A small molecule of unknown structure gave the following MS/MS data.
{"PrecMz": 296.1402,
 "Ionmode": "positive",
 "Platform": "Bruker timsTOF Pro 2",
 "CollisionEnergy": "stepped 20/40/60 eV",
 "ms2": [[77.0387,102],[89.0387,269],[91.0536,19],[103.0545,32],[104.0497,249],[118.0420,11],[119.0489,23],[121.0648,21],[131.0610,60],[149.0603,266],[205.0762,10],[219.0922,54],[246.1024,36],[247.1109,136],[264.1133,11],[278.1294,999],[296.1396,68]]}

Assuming [M+H]+, what neutral mass results? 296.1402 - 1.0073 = 295.1329 Da.
10 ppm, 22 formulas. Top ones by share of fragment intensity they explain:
C9H19ClFN7O +1.9 ppm, 57%
C8H19FN7O2P +2.5 ppm, 74%
C17H17N3O2 +2.9 ppm, 96%
C9H21N5O4S +5.1 ppm, 54%
Preferred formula C17H17N3O2 -- +2.9 ppm, RDBE 11, strongest fragment support.
Sub-formulas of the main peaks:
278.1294 C17H16N3O+, loss of water (H2O)
247.1109 C16H13N3+, loss of CH5O2
246.1024 C16H12N3+, loss of CH6O2
149.0603 C9H9O2+, loss of C8H9N3
131.0610 C8H7N2+, loss of C9H11NO2
104.0497 C7H6N+, loss of C10H12N2O2
103.0545 C8H7+, loss of C9H11N3O2
89.0387 C7H5+, loss of C10H13N3O2
77.0387 C6H5+, loss of C11H13N3O2; phenyl
Likely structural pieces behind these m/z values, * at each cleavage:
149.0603 *C(=O)c1ccc(COC)cc1
131.0610 *c1ccc(C)c2cn[nH]c12
89.0387 *Cc1ccc(*)cc1
77.0387 *c1ccc(*)cc1
These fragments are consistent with 4-(methoxymethyl)-N-(4-methyl-1H-indazol-7-yl)benzamide, C17H17N3O2 (COCc1ccc(C(=O)Nc2ccc(C)c3cn[nH]c23)cc1).
